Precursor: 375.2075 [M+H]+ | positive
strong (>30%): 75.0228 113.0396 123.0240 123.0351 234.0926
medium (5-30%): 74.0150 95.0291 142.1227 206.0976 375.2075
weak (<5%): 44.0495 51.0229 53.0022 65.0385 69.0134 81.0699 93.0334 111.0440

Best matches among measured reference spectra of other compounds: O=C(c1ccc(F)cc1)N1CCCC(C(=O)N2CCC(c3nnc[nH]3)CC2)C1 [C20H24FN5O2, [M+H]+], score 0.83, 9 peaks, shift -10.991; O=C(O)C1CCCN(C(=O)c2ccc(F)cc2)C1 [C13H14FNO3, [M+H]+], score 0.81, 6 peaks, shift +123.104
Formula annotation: C21H27FN2O3
Main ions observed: 234.0926 C13H13FNO2+; 206.0976 C12H13FNO+; 123.0240 C7H4FO+; 75.0228 C6H3+; 74.0150 C6H2+
Output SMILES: C1CCC2OCCN(C(=O)C3CCCN(C(=O)c4ccc(F)cc4)C3)C2C1
MS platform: Orbitrap ID-X, MSn scans merged into one pseudo-MS2
CE: stepped or merged NCE 20/30/40/60
